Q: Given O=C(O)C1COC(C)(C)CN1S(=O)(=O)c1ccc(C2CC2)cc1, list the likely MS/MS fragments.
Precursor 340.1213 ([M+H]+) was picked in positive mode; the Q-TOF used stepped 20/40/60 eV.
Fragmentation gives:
strong (>30%): 82.066 [C5H8N+] 91.055 [C7H7+] 114.092 [C6H12NO+] 115.055 [C9H7+] 128.071 [C6H10NO2+] 144.045 159.089 [C7H13NO3+] 165.037 [C9H9OS+] 181.033 [C9H9O2S+] 294.117 [C15H20NO3S+]
medium (5-30%): 84.081 [C5H10N+] 116.049 116.062 [C9H8+] 117.071 [C9H9+] 268.066 [C12H14NO4S+] 340.122 [C16H22NO5S+]
